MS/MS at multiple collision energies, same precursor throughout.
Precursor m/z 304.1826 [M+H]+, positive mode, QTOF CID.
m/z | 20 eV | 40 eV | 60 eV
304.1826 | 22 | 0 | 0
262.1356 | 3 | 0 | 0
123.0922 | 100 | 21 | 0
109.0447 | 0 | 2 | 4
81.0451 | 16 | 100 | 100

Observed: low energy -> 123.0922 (C7H11N2+) base peak; high energy -> 81.0451 (C4H5N2+) base peak.
Fragments	123.0922 C7H11N2+, 81.0451 C4H5N2+
Formula	C17H22FN3O
Smiles	CC(C)n1nccc1CN1CC(O)CC1c1ccc(F)cc1
